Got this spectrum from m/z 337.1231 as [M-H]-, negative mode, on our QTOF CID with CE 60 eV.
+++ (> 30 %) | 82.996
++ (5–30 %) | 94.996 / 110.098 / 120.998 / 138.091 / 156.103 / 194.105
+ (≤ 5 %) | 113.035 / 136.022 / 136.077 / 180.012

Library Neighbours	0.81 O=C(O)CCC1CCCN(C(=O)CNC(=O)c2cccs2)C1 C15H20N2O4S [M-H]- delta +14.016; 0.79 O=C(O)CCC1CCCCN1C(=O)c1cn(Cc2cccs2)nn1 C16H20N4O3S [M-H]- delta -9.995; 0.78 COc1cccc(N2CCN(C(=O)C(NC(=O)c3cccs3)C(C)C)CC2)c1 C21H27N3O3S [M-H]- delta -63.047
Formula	C16H22N2O4S
Groups	carboxylic acid, amide, piperidine, thiophene
Smiles	CC(NC(=O)c1cccs1)C(=O)N1CCCCC1CCC(=O)O
